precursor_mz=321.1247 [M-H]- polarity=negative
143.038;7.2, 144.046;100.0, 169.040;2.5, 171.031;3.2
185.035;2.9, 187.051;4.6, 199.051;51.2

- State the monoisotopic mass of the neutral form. 322.1317
- Predicted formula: C19H18N2O3
- Functional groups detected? amide; methoxy; benzene ring; pyridine
- SMILES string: COc1ccc(CCNC(=O)c2c[nH]c(=O)c3ccccc23)cc1
- Which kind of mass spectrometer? Bruker timsTOF Pro 2
- CE: 40 eV
- CCS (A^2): 181.4
